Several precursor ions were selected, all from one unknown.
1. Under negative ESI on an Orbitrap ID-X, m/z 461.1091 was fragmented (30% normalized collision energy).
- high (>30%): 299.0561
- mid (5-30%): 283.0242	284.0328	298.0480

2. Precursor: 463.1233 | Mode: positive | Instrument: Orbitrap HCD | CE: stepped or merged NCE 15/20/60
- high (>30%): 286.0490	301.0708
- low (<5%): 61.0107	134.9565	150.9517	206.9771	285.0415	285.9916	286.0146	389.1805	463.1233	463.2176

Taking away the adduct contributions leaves 462.1164 from 461.1091 as [M-H]-; 462.1160 from 463.1233 as [M+H]+.
Question: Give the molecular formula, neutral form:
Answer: C22H22O11
Question: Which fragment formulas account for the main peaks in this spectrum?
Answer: from the [M-H]- precursor, 299.0561 C16H11O6-; 298.0480 C16H10O6-; 284.0328 C15H8O6-; 283.0242 C15H7O6-
Question: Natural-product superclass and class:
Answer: Shikimates and Phenylpropanoids / Isoflavonoids / Isoflavones
Question: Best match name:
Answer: Tectoridin
Question: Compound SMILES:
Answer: COc1c(OC2OC(CO)C(O)C(O)C2O)cc2occ(-c3ccc(O)cc3)c(=O)c2c1O
